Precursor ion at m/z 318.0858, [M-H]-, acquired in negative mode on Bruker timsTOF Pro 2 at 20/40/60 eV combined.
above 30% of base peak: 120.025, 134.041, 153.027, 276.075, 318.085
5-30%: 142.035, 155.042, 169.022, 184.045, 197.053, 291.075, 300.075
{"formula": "C16H12F3N3O", "smiles": "c1(F)cc(NCc2cc(F)ccc2C#N)c(NC(C)=O)cc1F"}
